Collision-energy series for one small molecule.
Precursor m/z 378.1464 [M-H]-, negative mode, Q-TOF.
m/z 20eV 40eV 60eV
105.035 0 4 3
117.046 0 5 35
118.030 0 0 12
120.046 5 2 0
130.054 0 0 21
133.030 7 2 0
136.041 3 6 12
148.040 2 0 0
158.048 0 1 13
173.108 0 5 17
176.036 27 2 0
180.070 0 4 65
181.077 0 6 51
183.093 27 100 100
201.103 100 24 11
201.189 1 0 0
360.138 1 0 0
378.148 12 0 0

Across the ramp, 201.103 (C12H13N2O-) is the base peak at the low end and 183.093 (C12H11N2-) at the high end.
Main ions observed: 201.103 C12H13N2O-; 183.093 C12H11N2-; 181.077 C12H9N2-; 180.070 C12H8N2-; 176.036 C9H6NO3-; 173.108 C11H13N2-; 158.048 C9H6N2O-; 136.041 C7H6NO2-. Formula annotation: C21H21N3O4. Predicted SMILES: NC(=O)c1ccccc1OCC(=O)N1c2ccccc2NC(=O)C12CCCC2.
